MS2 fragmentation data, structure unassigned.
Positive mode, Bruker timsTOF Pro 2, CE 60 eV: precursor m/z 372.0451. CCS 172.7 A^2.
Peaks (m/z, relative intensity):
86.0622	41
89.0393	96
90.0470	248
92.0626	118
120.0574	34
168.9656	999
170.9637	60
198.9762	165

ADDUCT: [M+H]+
NEUTRAL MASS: 371.0368
PRECURSOR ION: C15H19BrNO5+
FRAGMENTS: 198.9762 C8H8BrO+; 168.9656 C7H6Br+; 90.0470 C7H6+
FORMULA: C15H18BrNO5
RDBE: 7
GROUPS: carboxylic acid; amide; methoxy; benzene ring; morpholine; aryl bromide
SMILES: COc1ccc(Br)cc1CC(=O)N1CCOC(CC(=O)O)C1
